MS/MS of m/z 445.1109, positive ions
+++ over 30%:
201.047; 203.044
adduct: [M+H]+
formula: C21H21ClN4O3S
smiles: CN(C)S(=O)(=O)c1ccc(NC(=O)NC(c2ccccc2)c2cccc(Cl)c2)nc1
name: 1-[(3-chlorophenyl)(phenyl)methyl]-3-[5-(dimethylsulfamoyl)pyridin-2-yl]urea
instrument: Bruker timsTOF Pro 2
collision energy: 20 eV
ccs: 212.6
